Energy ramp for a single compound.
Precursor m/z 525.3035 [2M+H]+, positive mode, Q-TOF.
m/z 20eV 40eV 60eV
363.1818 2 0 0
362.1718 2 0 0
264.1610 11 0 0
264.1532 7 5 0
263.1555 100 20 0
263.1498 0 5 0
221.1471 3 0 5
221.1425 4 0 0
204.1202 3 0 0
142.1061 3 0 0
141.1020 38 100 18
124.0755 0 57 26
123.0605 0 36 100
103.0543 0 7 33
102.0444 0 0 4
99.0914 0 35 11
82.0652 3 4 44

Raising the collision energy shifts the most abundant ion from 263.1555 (C15H20FN2O+) to 123.0605 (C8H8F+).
1. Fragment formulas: 263.1555 C15H20FN2O+, 141.1020 C7H13N2O+, 124.0755 C7H10NO+, 123.0605 C8H8F+, 103.0543 C8H7+, 99.0914 C5H11N2+, 82.0652 C5H8N+
2. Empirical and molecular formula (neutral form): C15H19FN2O
3. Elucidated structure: C(C)(NC1CC(=O)N(C2CC2)C1)c1cccc(F)c1
